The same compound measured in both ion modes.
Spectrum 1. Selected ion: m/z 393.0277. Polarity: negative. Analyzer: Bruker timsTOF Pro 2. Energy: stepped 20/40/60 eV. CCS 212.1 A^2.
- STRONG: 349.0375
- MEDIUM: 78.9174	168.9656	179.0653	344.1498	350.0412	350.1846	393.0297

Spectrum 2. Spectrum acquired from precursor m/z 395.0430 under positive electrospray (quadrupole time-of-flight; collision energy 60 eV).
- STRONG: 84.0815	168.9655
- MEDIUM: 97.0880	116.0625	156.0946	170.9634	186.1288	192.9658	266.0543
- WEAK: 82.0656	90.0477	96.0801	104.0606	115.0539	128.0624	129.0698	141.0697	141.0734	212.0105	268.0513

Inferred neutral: 394.0350 from 393.0277 as [M-H]-, 394.0357 from 395.0430 as [M+H]+
Formula	C17H19BrN2O2S
Fragments	from the [M+H]+ precursor, 266.0543 C13H17BrN+, 192.9658 C9H6Br+, 168.9655 C7H6Br+, 116.0625 C9H8+, 84.0815 C5H10N+
Smiles	O=C(O)c1csc(CN2CCCCC2Cc2cccc(Br)c2)n1
